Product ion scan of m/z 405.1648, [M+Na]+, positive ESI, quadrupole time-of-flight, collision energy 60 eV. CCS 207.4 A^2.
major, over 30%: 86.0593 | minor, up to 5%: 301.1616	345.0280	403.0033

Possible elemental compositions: C19H22N6O3 (+0.6 ppm), C11H23F5N6O3 (+1.0 ppm), C22H23F5 (+9.4 ppm); 86 CHNOPSFCl formulas within 10 ppm
Composition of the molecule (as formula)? C19H22N6O3
Substructures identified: urea, benzene ring, morpholine, pyrazole
Output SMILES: CCc1cccc(NC(=O)N2CCOCC2c2noc(-c3cnn(C)c3)n2)c1
